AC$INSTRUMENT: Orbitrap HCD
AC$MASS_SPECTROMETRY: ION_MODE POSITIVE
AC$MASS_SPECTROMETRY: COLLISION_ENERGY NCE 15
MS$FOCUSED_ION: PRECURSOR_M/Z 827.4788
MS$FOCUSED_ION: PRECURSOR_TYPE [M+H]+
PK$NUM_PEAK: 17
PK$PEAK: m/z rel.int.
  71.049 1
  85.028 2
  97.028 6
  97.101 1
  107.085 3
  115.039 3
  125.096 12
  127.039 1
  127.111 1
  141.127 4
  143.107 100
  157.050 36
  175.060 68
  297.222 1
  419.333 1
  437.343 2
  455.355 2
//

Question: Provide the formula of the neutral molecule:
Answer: C43H70O15
Question: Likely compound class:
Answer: Lipids and lipid-like molecules > Steroids and steroid derivatives > Steroidal glycosides
Question: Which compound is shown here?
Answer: Astragaloside II
Question: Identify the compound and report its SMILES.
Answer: CC(=O)OC1C(OC2CCC34CC35CCC3(C)C(C6(C)CCC(C(C)(C)O)O6)C(O)CC3(C)C5CC(OC3OC(CO)C(O)C(O)C3O)C4C2(C)C)OCC(O)C1O
Question: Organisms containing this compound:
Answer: Astragalus mongholicus, Astragalus membranaceus, Astragalus oleifolius, among others
